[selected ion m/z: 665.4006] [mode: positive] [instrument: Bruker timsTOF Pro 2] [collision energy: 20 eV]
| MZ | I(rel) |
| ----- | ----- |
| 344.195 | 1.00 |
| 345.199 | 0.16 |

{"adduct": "[2M+Na]+", "formula": "C17H27N3O3"}
